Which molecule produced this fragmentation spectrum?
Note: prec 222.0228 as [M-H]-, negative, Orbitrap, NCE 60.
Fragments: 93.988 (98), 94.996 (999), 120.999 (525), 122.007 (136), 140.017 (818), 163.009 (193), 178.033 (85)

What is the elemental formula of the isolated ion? C10H8NO3S-. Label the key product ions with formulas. 163.009 C8H5NOS-; 140.017 C6H6NOS-; 120.999 C6H3NS-. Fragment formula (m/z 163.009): C8H5NOS-. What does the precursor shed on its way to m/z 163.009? C2H3O2. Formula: C10H9NO3S. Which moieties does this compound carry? carboxylic acid; lactam; thioether; benzene ring. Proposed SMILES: CC1Sc2ccc(C(=O)O)cc2NC1=O.
